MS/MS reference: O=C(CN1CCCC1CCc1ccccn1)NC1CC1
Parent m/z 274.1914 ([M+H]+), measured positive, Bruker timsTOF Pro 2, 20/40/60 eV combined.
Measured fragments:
93.058 11 C6H7N+
96.082 6 C6H10N+
106.066 4 C7H8N+
110.097 5 C7H12N+
117.058 8 C8H7N+
118.066 8 C8H8N+
120.081 3 C8H10N+
130.066 7 C9H8N+
131.073 4 C9H9N+
132.081 4 C9H10N+
144.082 4 C10H10N+
146.097 3 C10H12N+
160.113 16 C11H14N+
189.140 51 C12H17N2+
274.192 100 C16H24N3O+
CCS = 164.3
